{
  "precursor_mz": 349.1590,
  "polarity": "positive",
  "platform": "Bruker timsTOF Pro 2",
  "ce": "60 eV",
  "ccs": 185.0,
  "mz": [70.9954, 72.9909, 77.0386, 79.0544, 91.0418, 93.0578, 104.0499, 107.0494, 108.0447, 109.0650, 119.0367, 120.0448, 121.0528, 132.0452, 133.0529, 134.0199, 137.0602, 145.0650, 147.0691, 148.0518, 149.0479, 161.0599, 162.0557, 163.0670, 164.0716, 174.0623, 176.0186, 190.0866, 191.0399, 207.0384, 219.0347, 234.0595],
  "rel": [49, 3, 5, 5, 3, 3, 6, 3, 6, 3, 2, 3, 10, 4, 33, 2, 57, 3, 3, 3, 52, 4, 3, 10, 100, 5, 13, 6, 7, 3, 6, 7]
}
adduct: [M+H]+
formula: C18H24N2O3S
smiles: COc1ccc(-c2nc(CN3CC(C)OCC3C)cs2)c(OC)c1
